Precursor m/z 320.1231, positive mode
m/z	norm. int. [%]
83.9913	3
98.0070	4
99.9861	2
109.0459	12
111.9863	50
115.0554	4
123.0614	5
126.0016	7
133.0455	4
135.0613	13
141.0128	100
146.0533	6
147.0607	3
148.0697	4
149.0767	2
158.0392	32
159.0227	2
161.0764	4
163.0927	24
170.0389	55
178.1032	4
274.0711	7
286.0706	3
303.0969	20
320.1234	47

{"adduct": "[M+H]+", "neutral_mass": "319.1155", "formula": "C16H18FN3OS", "neutral_losses": "H3N (ammonia) to 303.0969", "rdbe": "9", "groups": "amide; primary amine; benzene ring; pyrrolidine; thiazole; aryl fluoride", "name": "1-{4-[2-(3-fluorophenyl)-3-methylpyrrolidine-1-carbonyl]-1,3-thiazol-2-yl}methanamine", "smiles": "CC1CCN(C(=O)c2csc(CN)n2)C1c1cccc(F)c1", "instrument": "Bruker timsTOF Pro 2", "collision_energy": "stepped 20/40/60 eV", "ccs": "172.5"}
